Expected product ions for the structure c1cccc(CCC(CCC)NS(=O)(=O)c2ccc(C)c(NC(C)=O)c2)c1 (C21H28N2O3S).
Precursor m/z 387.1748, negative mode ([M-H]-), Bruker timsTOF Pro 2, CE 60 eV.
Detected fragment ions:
64.9704	224	HO2S-
105.0573	999
121.0758	378
147.0690	676	C9H9NO-
185.0389	294	C7H9N2O2S-
209.0415	160
